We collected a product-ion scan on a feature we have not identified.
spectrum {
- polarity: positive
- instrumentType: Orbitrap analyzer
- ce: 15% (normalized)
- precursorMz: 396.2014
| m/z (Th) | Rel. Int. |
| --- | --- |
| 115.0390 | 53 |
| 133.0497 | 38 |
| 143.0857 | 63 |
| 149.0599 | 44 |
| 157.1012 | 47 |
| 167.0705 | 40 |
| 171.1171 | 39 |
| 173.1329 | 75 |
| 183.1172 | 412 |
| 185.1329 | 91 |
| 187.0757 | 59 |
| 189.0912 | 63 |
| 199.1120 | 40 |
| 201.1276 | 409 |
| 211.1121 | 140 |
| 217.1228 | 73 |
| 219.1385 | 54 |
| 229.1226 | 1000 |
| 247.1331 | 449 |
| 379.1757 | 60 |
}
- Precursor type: [M+NH4]+
- Exact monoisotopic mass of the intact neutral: 378.1679
- Product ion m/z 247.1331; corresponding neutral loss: C5H11NO4
- Assigned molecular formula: C20H26O7
- Structural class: Prenol lipids / Terpene lactones
- SMILES: C=C(C(=O)OC1CC(C)=CCCC(CO)=CC2OC(=O)C(=C)C21)C(O)CO
- Annotated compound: cnicin
